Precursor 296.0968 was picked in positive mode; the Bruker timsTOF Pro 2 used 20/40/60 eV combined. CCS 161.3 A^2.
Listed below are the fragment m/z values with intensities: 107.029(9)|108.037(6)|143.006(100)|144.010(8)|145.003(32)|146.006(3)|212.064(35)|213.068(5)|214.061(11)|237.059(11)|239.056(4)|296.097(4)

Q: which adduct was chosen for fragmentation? [M+H]+. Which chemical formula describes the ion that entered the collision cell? C14H16ClFN3O+. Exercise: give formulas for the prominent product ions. 212.064 C11H12ClFN+; 143.006 C7H5ClF+; 108.037 C7H5F+; 107.029 C7H4F+. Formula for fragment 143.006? C7H5ClF+. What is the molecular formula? C14H15ClFN3O. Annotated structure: Cc1nnc(CN(Cc2c(F)cccc2Cl)C2CC2)o1. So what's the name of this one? N-[(2-chloro-6-fluorophenyl)methyl]-N-[(5-methyl-1,3,4-oxadiazol-2-yl)methyl]cyclopropanamine.
